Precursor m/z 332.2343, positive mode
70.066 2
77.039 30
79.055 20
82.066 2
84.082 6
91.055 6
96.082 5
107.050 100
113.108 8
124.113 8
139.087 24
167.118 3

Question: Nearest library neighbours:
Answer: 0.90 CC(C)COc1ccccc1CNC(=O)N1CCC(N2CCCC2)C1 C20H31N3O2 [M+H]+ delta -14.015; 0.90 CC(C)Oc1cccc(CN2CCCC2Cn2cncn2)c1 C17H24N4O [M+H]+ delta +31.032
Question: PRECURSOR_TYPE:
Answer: [M+H]+
Question: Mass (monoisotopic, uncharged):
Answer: 331.2260
Question: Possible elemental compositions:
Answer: C18H34ClNO2 (-2.4 ppm), C19H29N3O2 (+3.2 ppm), C16H30F5N (-8.5 ppm); 13 CHNOPSFCl formulas within 10 ppm
Question: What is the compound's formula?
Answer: C19H29N3O2
Question: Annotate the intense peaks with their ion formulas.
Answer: 139.087 C7H11N2O+; 124.113 C8H14N+; 107.050 C7H7O+; 79.055 C6H7+; 77.039 C6H5+
Question: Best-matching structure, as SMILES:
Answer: CC(C)Oc1ccccc1CNC(=O)N1CCC(N2CCCC2)C1
Question: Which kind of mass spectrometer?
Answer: Bruker timsTOF Pro 2
Question: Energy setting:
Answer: 60 eV
Question: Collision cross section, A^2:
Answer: 176.3
